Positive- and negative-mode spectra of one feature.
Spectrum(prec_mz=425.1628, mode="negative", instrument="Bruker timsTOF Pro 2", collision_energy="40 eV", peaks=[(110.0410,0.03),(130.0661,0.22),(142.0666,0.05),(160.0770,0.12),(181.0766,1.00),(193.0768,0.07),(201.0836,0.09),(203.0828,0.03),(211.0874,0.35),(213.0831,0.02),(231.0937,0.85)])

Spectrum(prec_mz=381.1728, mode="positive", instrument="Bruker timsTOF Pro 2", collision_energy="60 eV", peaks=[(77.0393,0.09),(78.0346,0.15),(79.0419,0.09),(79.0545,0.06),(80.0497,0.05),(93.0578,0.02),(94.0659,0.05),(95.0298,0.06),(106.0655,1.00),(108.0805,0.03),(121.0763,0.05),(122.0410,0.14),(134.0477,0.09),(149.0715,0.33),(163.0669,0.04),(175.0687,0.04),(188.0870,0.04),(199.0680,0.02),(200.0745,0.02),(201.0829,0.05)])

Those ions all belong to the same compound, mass 380.1646 from 425.1628 as [M+HCOO]-; 380.1655 from 381.1728 as [M+H]+.
Question: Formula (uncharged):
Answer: C21H21FN4O2
Question: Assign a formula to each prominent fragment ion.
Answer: from the [M+H]+ precursor, 134.0477 C7H6N2O+, 106.0655 C7H8N+, 95.0298 C6H4F+, 80.0497 C5H6N+, 79.0545 C6H7+
Question: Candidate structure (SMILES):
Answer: CC(NC(=O)C1CCOC1c1cnn(-c2ccccc2F)c1)c1cccnc1
